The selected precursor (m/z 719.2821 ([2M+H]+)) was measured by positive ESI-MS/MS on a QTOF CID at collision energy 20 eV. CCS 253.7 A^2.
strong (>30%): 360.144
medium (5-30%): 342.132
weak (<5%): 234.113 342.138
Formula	C19H21NO6
Smiles	Cc1oc(CNC(=O)CCc2ccc3c(c2)OCCCO3)cc1C(=O)O
